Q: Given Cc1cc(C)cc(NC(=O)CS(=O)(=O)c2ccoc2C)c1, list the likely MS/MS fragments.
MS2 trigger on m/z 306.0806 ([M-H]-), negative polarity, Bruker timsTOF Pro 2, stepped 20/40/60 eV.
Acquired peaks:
<moz>78.9849 79.0175 81.0335 93.0348 109.0284 120.0813 121.0306 137.0247 159.0122 160.0772 184.9915 306.0836</moz>
<relInt>100 2 3 5 5 23 2 4 59 5 4 4</relInt>
Ion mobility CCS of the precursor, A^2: 178.9
